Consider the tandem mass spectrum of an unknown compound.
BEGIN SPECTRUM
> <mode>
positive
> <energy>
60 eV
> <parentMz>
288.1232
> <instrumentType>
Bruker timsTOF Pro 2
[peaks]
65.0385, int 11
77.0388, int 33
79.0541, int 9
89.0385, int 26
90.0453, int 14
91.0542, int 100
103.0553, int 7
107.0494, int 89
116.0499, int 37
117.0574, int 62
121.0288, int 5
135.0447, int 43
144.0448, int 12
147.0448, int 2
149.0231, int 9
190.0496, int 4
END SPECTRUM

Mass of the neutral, [M+H]+ basis: 288.1232 - 1.0073 = 287.1159 Da
Formula: C16H17NO4, +0.6 ppm, RDBE 9 (one of 30 candidates at 10 ppm).
Major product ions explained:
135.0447 C8H7O2+, loss of C8H11NO2
117.0574 C8H7N+, loss of C8H11O4
116.0499 C8H6N+, loss of C8H12O4
107.0494 C7H7O+, loss of C9H11NO3
91.0542 C7H7+, loss of C9H11NO4
89.0385 C7H5+, loss of C9H13NO4
77.0388 C6H5+, loss of C10H13NO4; phenyl
Likely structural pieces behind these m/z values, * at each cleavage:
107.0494 *C(=O)c1ccc(*)cc1
77.0388 *c1ccc(*)cc1
Record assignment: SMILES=COC1CCCC1OC(=O)c1ccc(-c2cnco2)cc1; formula=C16H17NO4
